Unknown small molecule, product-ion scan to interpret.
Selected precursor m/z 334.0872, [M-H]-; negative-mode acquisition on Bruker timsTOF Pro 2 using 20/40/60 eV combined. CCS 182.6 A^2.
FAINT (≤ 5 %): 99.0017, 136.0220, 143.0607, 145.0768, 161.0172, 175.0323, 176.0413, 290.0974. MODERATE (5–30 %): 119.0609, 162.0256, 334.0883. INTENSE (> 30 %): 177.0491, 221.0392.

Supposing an [M-H]- ion, M works out to 334.0872 + 1.0073 = 335.0945 Da.
Accurate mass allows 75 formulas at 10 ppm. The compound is C15H17N3O4S (+1.5 ppm, 9 rings plus double bonds).
Annotated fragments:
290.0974 C14H16N3O2S-, loss of carbon dioxide (CO2)
177.0491 C9H9N2S-, loss of C6H7NO4
162.0256 C8H6N2S-, loss of C7H10NO4
119.0609 C7H7N2-, loss of C8H9NO4S
In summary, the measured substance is Cc1cc(C(=O)N2CCOCC2C(=O)O)c(C)n1-c1nccs1, of composition C15H17N3O4S.
